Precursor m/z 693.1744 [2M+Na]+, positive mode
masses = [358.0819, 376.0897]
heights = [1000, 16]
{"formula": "C17H18ClNO4", "instrument": "Bruker timsTOF Pro 2", "collision_energy": "40 eV", "ccs": "244.1"}
